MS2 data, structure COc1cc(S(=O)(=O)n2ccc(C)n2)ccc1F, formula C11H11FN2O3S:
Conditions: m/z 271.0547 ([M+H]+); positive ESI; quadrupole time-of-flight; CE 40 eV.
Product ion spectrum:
30-100%: 77.039 [C6H5+], 95.030 [C6H4F+], 110.017 [C6H3FO+], 125.040 [C7H6FO+], 141.035
5-30%: 75.023 [C6H3+], 97.045 [C6H6F+], 107.013, 113.040 [C6H6FO+], 153.046
0-5%: 74.015 [C6H2+], 79.018, 82.021 [C5H3F+], 92.026, 123.036
CCS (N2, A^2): 154.4
